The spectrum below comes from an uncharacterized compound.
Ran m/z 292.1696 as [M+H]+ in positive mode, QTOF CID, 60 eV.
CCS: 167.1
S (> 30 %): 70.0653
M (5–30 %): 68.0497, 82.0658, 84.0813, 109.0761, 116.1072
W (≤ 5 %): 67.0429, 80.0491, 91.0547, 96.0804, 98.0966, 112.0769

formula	C12H25N3O3S
smiles	CNCC1CCCN1S(=O)(=O)N1CC(C)OCC1C
name	({1-[(2,5-dimethylmorpholin-4-yl)sulfonyl]pyrrolidin-2-yl}methyl)(methyl)amine
